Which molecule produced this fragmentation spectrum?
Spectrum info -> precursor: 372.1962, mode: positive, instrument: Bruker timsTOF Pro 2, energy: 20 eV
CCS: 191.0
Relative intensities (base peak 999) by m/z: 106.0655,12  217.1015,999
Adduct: [M+H]+
Neutral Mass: 371.1885
Precursor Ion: C25H26NO2+
Fragments: 217.1015 C17H13+
Formula: C25H25NO2
Rdbe: 14
Groups: amide, benzene ring
Smiles: O=C(NC(c1ccccc1)c1cccc2ccccc12)C1CC12CCOCC2
